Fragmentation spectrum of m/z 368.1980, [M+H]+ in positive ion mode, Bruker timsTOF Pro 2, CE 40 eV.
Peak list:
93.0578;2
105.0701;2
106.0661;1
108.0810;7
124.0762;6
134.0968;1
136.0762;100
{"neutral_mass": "367.1896", "precursor_ion": "C21H26N3O3+", "fragments": "136.0762 C8H10NO+, 124.0762 C7H10NO+, 108.0810 C7H10N+", "formula": "C21H25N3O3", "rdbe": "11", "groups": "amide, lactam, benzene ring, pyridine", "smiles": "Cc1cc(C)c(CNC(=O)C2CC(=O)N(CCc3ccccc3)C2)c(=O)[nH]1", "name": "N-[(4,6-dimethyl-2-oxo-1,2-dihydropyridin-3-yl)methyl]-5-oxo-1-(2-phenylethyl)pyrrolidine-3-carboxamide"}
